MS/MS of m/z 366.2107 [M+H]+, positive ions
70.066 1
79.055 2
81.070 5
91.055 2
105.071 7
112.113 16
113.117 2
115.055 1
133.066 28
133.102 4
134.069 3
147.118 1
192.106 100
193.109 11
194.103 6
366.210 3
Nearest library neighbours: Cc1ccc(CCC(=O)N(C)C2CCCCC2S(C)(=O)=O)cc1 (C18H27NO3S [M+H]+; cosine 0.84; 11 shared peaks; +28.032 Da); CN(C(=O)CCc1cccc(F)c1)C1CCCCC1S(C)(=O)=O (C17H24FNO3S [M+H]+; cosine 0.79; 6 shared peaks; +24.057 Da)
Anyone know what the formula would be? C20H31NO3S
Best-matching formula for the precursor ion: C20H32NO3S+
Functional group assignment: amide; sulfone; benzene ring
Structure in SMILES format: CC(C)c1ccc(CCC(=O)N(C)C2CCCCC2S(C)(=O)=O)cc1
Instrument: Bruker timsTOF Pro 2
Energy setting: stepped 20/40/60 eV
CCS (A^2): 187.0
